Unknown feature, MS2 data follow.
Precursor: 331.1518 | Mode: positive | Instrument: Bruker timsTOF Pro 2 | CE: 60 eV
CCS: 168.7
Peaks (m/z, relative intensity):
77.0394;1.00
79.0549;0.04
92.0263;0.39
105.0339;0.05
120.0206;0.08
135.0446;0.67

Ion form [M+H]+; neutral M computed as 331.1518 - 1.0073 = 330.1445.
formula_candidates=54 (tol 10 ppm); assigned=C15H18N6O3; error=+1.5 ppm; rdbe=10
Fragment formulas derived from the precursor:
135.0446 C8H7O2+, loss of C7H12N6O; methylenedioxybenzyl or methoxybenzoyl
105.0339 C7H5O+, loss of C8H14N6O2; benzoyl
79.0549 C6H7+, loss of C9H12N6O3
77.0394 C6H5+, loss of C9H14N6O3; phenyl
Match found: C15H18N6O3 / COc1ccccc1C(=O)N1CCN(C(=O)Cn2cnnn2)CC1
